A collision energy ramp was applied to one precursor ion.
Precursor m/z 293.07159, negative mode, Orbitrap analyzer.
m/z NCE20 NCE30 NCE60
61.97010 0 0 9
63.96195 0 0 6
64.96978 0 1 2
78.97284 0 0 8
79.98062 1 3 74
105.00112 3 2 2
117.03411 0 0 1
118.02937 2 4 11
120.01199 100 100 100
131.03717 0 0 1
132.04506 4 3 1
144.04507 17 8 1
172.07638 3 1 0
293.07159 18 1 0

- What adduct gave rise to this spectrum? [M-H]-
- State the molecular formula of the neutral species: C12H14N4O3S
- 2D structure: O=S(=O)(NCc1cn(-c2ccc(O)cc2)nn1)C1CC1
